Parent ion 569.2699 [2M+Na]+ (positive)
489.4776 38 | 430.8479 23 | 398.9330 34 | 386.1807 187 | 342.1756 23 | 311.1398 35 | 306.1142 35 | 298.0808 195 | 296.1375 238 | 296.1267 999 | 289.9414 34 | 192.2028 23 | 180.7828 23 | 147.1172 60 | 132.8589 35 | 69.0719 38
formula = C13H23NO3S
smiles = O=S(=O)(NC1CC1C1CCCCC1)C1CCOC1
instrument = Bruker timsTOF Pro 2
collision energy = 20/40/60 eV combined
ccs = 244.8
